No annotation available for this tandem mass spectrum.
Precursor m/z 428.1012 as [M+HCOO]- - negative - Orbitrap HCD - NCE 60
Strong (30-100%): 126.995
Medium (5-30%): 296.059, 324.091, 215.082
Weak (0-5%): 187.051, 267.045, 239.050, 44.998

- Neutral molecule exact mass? 383.1037
- The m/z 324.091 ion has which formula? C18H15ClN3O-
- What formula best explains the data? C20H18ClN3O3
- What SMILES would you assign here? CCOc1ccc(-c2cccc(NC(=O)COc3ccc(Cl)cc3)c2)nn1
